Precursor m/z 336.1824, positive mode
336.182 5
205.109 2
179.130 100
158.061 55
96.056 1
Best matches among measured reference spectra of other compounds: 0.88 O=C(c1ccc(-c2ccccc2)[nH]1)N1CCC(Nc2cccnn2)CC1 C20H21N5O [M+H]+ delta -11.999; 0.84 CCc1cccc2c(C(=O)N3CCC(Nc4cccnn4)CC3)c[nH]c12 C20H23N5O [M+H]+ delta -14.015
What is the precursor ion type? [M+H]+
Empirical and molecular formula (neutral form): C19H21N5O
Identity: N-[1-(2-methyl-1H-indole-3-carbonyl)piperidin-4-yl]pyridazin-3-amine
What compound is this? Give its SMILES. c1ccnnc1NC1CCN(C(=O)c2c(C)[nH]c3ccccc23)CC1
MS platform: Bruker timsTOF Pro 2
Collision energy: 20 eV
CCS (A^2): 178.4
